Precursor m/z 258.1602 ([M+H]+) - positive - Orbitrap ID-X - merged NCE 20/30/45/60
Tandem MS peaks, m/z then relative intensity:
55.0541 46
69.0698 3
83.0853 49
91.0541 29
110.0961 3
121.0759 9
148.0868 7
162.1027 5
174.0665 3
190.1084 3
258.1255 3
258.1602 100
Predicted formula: C15H19N3O. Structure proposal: Cc1cccn2c(NC(=O)C(C)C3CCC3)cnc12.
